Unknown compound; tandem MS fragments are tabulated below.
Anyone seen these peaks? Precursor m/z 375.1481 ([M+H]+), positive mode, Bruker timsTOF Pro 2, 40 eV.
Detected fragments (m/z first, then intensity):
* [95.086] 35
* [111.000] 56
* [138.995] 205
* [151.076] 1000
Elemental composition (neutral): C20H23ClN2O3
Write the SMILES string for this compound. CCc1cc(C(=O)N2CCN(C(=O)c3cccc(Cl)c3)CC2)oc1CC
